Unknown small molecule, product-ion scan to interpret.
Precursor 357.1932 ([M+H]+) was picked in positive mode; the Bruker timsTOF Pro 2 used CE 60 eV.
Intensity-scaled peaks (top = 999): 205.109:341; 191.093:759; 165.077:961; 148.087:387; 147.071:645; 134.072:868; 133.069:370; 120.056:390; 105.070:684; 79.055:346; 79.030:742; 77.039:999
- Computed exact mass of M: 356.1848
- Write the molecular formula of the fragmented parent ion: C19H25N4O3+
- Interpreted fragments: 191.093 C9H11N4O+; 165.077 C7H9N4O+; 148.087 C8H10N3+; 134.072 C7H8N3+; 120.056 C6H6N3+; 105.070 C8H9+; 79.030 C4H3N2+; 77.039 C6H5+
- Interpret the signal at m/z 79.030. C4H3N2+
- Which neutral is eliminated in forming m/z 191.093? C10H14O2
- Is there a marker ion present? 77.039 = phenyl
- Formula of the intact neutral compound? C19H24N4O3
- Calculate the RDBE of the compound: 10
- Identify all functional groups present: amide, aniline nitrogen, benzene ring, morpholine
- Annotation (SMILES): c1(OCC2CN(c3ccc(C(=O)NC)nn3)CC(C)(C)O2)ccccc1
